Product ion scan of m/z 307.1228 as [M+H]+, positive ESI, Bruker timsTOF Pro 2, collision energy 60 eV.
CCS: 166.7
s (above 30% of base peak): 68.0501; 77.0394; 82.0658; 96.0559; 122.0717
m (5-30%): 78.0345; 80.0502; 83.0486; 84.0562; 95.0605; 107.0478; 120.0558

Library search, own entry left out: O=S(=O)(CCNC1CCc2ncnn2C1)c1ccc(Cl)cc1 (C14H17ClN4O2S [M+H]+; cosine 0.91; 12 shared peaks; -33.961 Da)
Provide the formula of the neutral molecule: C14H18N4O2S
State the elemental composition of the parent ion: C14H19N4O2S+
Fragment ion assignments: 122.0717 C6H8N3+; 96.0559 C4H6N3+; 82.0658 C5H8N+
The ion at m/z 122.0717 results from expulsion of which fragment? C8H11NO2S
Key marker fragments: 77.0394 = phenyl
Contained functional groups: sulfone; secondary amine; benzene ring
Any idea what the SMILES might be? O=S(=O)(CCNC1CCc2ncnn2C1)c1ccccc1
